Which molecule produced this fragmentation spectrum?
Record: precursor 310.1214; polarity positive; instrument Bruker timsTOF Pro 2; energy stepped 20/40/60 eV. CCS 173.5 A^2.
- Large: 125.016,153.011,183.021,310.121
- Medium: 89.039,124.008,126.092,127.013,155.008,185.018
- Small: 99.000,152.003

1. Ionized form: [M+H]+
2. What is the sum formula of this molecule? C16H20ClNO3
3. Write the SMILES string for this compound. COC(=O)c1ccc(Cl)c(CN2CCC3(CCOC3)C2)c1
